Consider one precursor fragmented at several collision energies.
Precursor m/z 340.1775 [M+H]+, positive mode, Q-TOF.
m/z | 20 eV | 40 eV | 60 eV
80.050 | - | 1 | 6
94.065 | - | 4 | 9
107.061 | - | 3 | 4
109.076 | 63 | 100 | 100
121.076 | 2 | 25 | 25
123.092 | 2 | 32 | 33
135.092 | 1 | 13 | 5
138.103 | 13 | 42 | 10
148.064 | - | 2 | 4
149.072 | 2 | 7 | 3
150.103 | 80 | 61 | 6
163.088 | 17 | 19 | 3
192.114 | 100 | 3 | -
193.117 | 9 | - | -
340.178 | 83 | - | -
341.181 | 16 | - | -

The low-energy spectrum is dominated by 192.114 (C10H14N3O+), the high-energy spectrum by 109.076 (C6H9N2+).
{"fragments": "192.114 C10H14N3O+, 163.088 C9H11N2O+, 150.103 C8H12N3+, 138.103 C7H12N3+, 135.092 C8H11N2+, 123.092 C7H11N2+, 121.076 C7H9N2+, 109.076 C6H9N2+", "formula": "C18H21N5O2", "smiles": "o1nc(-c2ccccc2OC)nc1C1CNCC1c1cnn(C)c1C"}
